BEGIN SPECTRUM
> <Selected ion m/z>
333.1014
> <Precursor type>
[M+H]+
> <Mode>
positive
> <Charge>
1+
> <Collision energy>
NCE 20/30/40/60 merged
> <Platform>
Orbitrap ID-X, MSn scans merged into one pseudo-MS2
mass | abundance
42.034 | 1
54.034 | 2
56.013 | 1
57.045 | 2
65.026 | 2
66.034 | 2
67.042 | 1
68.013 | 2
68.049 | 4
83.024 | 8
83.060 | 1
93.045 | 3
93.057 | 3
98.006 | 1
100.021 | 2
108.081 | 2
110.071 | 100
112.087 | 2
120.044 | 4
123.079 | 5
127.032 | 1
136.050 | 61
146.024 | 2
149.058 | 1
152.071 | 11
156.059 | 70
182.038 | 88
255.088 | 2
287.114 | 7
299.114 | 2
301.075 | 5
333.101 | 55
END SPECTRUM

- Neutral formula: C15H16N4O3S
- 2D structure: c1cc(NC(=O)Nc2c3c(nn2C)CSC3)ccc1C(=O)OC
